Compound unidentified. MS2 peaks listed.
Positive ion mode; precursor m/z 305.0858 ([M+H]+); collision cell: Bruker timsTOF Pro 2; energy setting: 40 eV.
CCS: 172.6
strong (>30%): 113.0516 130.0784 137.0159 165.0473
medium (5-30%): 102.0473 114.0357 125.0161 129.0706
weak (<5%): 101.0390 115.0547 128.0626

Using [M+H]+, the arithmetic 305.0858 - 1.0073 gives 304.0785 Da for M.
Q: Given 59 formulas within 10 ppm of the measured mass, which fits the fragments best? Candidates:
C11H11F3N4O3 +0.7 ppm, 100%
C12H15F2N2O3P -1.0 ppm, 100%
C16H14ClFN2O +2.2 ppm, 100%
C14H10F2N4O2 +4.4 ppm, 100%
Tie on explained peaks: C16H14ClFN2O vs C11H11F3N4O3. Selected C16H14ClFN2O at +2.2 ppm, RDBE 10.
Peak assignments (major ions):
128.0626 C10H8+, loss of C6H7ClFN2O
115.0547 C9H7+, loss of C7H8ClFN2O
113.0516 C5H6FN2+, loss of C11H9ClO
Fragment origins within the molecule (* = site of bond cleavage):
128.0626 *c1ccc(C2(*)CCC2)cc1
113.0516 *Nc1ccncc1F
The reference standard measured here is 1-(4-chlorophenyl)-N-(3-fluoropyridin-4-yl)cyclobutane-1-carboxamide, C16H14ClFN2O, c1cc(C2(C(=O)Nc3ccncc3F)CCC2)ccc1Cl.
